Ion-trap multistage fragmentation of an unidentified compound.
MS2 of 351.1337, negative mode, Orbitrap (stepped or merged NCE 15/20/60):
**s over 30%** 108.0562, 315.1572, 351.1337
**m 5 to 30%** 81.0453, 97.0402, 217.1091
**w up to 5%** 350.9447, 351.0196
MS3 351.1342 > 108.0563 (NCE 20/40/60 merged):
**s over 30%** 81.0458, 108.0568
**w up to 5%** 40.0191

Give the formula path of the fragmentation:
C15H20ClN6O2- -(C10H14ClN3O2)-> C5H6N3-
By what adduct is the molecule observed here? [M+Cl]-. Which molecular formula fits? C15H20N6O2. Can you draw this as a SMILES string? Cc1ncc(NC(=O)NC2CCCC2Oc2cnn(C)c2)cn1.
